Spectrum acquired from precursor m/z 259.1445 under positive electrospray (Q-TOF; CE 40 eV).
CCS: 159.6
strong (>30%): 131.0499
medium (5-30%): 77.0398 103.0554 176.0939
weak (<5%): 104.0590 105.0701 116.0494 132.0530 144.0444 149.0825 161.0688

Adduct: [M+H]+
Neutral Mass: 258.1368
Formula: C15H18N2O2
Smiles: CC1CN(Cc2coc3ccccc23)CC1C(N)=O
Name: (3S,4S)-1-[(1-benzofuran-3-yl)methyl]-4-methylpyrrolidine-3-carboxamide
